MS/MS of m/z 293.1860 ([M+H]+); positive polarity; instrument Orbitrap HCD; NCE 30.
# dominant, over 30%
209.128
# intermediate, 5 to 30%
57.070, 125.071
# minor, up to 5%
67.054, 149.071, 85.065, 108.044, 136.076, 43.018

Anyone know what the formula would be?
C16H24N2O3
What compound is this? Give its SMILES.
CC(C)(C)C(=O)NCc1ccnc(OC2CCOCC2)c1
